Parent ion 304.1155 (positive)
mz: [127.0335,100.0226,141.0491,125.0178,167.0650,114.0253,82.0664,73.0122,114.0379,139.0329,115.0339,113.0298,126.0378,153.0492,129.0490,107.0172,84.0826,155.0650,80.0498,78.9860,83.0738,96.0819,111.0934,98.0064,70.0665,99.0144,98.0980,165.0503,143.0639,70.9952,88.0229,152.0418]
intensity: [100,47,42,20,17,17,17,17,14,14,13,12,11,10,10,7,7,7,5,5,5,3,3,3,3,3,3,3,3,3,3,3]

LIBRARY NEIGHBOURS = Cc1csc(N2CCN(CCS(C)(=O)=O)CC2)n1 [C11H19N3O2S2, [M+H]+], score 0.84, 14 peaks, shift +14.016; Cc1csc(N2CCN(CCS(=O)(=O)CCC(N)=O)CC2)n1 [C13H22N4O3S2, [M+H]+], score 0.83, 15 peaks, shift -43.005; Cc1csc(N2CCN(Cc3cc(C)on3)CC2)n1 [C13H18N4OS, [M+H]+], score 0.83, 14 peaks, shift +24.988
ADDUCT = [M+H]+
FORMULA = C12H21N3O2S2
SMILES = C1CCN(CCS(C)(=O)=O)CCN1c1nc(C)cs1
INSTRUMENT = Bruker timsTOF Pro 2
COLLISION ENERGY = 60 eV
CCS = 158.5
